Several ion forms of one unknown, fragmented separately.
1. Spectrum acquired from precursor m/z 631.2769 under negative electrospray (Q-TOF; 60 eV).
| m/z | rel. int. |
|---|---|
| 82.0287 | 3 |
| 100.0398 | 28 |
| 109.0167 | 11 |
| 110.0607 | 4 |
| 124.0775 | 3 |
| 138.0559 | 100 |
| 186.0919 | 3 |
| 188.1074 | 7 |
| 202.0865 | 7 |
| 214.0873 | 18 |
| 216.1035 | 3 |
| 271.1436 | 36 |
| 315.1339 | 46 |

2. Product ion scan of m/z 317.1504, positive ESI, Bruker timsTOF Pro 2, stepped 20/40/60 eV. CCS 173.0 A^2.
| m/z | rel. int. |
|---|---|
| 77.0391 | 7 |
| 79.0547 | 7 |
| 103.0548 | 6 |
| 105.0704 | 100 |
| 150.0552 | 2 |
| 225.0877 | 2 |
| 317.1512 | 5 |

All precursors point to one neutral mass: 316.1421 from 631.2769 as [2M-H]-; 316.1431 from 317.1504 as [M+H]+.
formula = C17H20N2O4
fragments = from the [M+H]+ precursor, 105.0704 C8H9+; 103.0548 C8H7+; 79.0547 C6H7+; 77.0391 C6H5+
smiles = Cc1ccc(CN2CC(C(=O)NC3(C(=O)O)CC3)CC2=O)cc1
